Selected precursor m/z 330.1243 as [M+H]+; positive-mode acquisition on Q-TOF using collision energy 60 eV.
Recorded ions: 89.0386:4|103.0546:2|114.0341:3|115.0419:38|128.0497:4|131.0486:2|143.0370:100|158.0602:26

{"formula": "C20H15N3O2", "smiles": "c1cccc2nc(NC(=O)c3cc4ccccc4c(OC)n3)ccc12"}
